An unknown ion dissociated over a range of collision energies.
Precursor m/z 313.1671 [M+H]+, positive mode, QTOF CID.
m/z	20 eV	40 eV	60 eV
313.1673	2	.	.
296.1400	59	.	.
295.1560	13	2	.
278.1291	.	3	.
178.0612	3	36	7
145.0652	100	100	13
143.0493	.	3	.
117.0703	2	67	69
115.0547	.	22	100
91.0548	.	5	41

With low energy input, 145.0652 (C10H9O+) is the prominent product ion; with high energy input, 115.0547 (C9H7+) is.
Question: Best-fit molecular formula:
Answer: C17H20N4O2
Question: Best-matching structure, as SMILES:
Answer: CC(C)c1n[nH]c(C(N)=O)c1NC(=O)c1cccc2c1CCC2
